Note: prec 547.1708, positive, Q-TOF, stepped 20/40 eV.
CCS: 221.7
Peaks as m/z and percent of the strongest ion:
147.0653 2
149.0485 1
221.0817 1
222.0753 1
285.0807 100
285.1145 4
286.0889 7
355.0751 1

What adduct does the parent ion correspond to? [2M+Na]+
Provide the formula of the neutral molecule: C14H12F2N2O
Can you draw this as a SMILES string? c1cc(C(=O)N(C)Cc2ccccn2)c(F)cc1F
